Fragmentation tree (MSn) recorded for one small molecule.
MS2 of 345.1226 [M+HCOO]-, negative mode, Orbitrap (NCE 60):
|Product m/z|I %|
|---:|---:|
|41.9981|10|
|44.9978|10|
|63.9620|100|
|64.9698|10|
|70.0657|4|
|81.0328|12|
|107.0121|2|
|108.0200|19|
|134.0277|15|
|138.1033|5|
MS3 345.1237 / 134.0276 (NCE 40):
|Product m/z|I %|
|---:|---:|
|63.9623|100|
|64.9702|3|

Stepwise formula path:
C13H21N4O5S-, minus C9H13N3O3 gives C4H8NO2S-
Q: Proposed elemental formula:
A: C12H20N4O3S
Q: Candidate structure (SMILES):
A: CC(C)(C)n1cc(NC(=O)N2CCS(=O)(=O)CC2)cn1
